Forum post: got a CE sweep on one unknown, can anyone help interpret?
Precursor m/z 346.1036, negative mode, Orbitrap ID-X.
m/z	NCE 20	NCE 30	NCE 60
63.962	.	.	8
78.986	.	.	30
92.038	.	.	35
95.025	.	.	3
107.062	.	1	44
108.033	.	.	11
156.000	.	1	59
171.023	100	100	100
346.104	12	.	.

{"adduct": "[M-H]-", "fragments": "171.023 C6H7N2O2S-; 107.062 C6H7N2-; 92.038 C5H4N2-; 78.986 CH3O2S-", "formula": "C14H19F2N3O3S", "smiles": "CS(=O)(=O)c1ccnc(NC(=O)NCCC2CCC(F)(F)C2)c1"}
